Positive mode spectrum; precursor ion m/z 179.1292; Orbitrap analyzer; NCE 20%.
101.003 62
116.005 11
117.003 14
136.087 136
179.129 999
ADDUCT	[M+H]+
NEUTRAL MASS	178.1218
FORMULA	C9H14N4
FRAGMENTS	136.087 C7H10N3+
SMILES	Cc1nccc(N2CCNCC2)n1
